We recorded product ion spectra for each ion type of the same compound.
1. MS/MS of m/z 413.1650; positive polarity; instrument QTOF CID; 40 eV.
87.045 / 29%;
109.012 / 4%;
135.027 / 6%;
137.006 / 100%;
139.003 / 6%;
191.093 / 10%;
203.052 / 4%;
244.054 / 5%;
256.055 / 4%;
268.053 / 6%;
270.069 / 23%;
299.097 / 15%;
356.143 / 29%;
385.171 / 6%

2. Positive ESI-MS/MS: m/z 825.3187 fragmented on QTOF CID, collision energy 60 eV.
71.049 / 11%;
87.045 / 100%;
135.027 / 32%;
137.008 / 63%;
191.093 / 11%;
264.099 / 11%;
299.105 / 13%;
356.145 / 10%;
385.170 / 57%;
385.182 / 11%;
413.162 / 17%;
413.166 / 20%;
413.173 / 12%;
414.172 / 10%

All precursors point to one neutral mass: 412.1577 from 413.1650 as [M+H]+, 412.1557 from 825.3187 as [2M+H]+.
1. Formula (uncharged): C21H24N4O3S
2. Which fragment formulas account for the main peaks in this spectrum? from the [M+H]+ precursor, 356.143 C19H22N3O2S+, 299.097 C15H15N4OS+, 270.069 C14H12N3OS+, 191.093 C9H11N4O+, 137.006 C7H5OS+
3. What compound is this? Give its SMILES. c1ccc(SCC2CCCO2)c(C(=O)Nc2ccc(N3CCNC(=O)C3)nc2)c1
4. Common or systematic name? 2-{[(oxolan-2-yl)methyl]sulfanyl}-N-[6-(3-oxopiperazin-1-yl)pyridin-3-yl]benzamide
